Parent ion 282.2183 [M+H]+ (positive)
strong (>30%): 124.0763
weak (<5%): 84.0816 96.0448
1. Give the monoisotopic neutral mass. 281.2103
2. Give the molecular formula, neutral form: C15H27N3O2
3. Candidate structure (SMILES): CCc1nc(C)c(CN2CCC(N(C)CCO)CC2)o1
4. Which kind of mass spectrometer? Bruker timsTOF Pro 2
5. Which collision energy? 40 eV
6. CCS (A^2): 166.9
